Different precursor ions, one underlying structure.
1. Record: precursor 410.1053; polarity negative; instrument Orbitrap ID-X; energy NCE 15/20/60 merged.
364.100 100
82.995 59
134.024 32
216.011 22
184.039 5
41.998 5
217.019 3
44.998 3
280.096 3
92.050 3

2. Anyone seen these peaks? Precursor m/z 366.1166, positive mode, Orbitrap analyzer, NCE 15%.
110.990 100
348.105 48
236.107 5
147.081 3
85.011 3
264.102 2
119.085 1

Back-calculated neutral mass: 365.1071 from 410.1053 as [M+HCOO]-; 365.1093 from 366.1166 as [M+H]+.
formula: C21H19NO3S
fragments: from the [M+H]+ precursor, 348.105 C21H18NO2S+; 236.107 C16H14NO+; 147.081 C10H11O+; 110.990 C5H3OS+
smiles: Cc1ccc(C(=O)COc2cccc(NC(=O)c3cccs3)c2)cc1C
